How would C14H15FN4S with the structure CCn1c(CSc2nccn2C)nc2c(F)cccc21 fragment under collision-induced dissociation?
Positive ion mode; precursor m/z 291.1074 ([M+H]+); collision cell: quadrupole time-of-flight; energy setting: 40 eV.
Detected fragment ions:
Strong at m/z 177.083.
Medium at m/z 109.045, 110.042, 136.056, 137.053, 149.052, 150.059.
Weak at m/z 151.067.
CCS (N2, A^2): 161.3
